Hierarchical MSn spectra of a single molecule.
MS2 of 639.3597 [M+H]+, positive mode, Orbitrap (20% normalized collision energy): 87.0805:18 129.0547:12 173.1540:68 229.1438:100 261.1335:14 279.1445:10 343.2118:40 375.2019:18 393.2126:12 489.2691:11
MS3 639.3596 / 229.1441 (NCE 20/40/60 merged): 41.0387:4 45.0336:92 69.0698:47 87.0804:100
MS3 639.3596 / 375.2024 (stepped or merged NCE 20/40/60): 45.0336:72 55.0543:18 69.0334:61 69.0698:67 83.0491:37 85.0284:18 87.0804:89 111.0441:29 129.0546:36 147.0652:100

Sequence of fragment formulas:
C30H55O14+, minus C18H34O10 gives C12H21O4+
C30H55O14+, minus C12H24O6 gives C18H31O8+
{"formula": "C30H54O14", "smiles": "CCC(C)C(O)C(=O)OC(C(=O)OC(C(=O)OC(C(=O)OCC(O)C(O)C(O)C(O)CO)C(C)CC)C(C)CC)C(C)CC"}
